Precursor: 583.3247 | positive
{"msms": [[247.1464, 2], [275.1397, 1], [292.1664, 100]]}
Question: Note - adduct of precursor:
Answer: [2M+H]+
Question: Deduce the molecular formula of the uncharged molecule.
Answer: C15H21N3O3
Question: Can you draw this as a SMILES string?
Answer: O=C(Cc1ccc(C)nc1)N1CCCC1(COC)C(N)=O
Question: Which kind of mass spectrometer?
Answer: Bruker timsTOF Pro 2
Question: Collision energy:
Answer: 20 eV
Question: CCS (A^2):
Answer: 230.0
